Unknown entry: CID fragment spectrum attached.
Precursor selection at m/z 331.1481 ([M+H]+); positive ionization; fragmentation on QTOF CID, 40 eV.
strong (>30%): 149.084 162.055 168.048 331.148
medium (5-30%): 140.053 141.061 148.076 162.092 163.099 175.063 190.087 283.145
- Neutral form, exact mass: 330.1402
- Identify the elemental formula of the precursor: C18H23N2O2S+
- What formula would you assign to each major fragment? 168.048 C8H10NOS+; 162.092 C10H12NO+; 162.055 C9H8NO2+; 149.084 C9H11NO+; 141.061 C7H11NS+
- How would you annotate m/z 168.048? C8H10NOS+
- Which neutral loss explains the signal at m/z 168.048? C10H13NO
- Give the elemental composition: C18H22N2O2S
- Unsaturation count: 9
- Notes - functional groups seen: amide; methoxy; benzene ring; thiazole
- SMILES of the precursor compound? COc1cccc2c1N(C(=O)c1sc(C(C)C)nc1C)CCC2
- Putative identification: 8-methoxy-1-[4-methyl-2-(propan-2-yl)-1,3-thiazole-5-carbonyl]-1,2,3,4-tetrahydroquinoline
